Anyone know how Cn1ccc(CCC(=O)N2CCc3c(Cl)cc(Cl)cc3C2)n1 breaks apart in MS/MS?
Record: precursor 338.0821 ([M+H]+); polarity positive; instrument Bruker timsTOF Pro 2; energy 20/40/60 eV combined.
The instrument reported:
m/z 95.061: 65
m/z 109.077: 33
m/z 137.072: 100
m/z 202.019: 3
m/z 338.083: 15
